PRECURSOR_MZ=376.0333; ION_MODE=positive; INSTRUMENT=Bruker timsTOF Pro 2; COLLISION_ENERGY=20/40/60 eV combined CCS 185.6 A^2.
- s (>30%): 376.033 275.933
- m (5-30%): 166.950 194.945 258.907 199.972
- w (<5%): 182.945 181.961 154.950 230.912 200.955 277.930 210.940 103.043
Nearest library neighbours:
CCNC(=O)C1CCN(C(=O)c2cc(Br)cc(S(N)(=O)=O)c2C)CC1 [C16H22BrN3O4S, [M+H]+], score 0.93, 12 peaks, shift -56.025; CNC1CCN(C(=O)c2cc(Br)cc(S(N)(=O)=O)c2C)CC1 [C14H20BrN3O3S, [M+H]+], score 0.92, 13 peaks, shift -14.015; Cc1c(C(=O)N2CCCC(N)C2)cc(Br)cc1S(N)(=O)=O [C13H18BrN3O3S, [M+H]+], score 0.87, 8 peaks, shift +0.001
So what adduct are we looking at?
[M+H]+
Give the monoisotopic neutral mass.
375.0252
State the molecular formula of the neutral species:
C13H18BrN3O3S
Main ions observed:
275.933 C8H7BrNO3S+, 258.907 C8H4BrO3S+, 194.945 C8H4BrO+, 166.950 C7H4Br+
Predicted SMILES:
C(=O)(c1cc(Br)cc(S(N)(=O)=O)c1C)N(C)C1CCNC1
What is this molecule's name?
5-bromo-N,2-dimethyl-N-(pyrrolidin-3-yl)-3-sulfamoylbenzamide
